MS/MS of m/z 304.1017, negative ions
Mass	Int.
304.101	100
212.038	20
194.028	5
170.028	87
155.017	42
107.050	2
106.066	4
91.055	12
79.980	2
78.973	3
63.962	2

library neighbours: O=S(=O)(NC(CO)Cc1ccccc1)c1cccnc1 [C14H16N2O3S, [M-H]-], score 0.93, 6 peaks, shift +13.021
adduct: [M-H]-
neutral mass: 305.1086
formula: C16H19NO3S
precursor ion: C16H18NO3S-
smiles: Cc1ccccc1S(=O)(=O)NC(CO)Cc1ccccc1
instrument: Bruker timsTOF Pro 2
collision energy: stepped 20/40/60 eV
ccs: 168.1
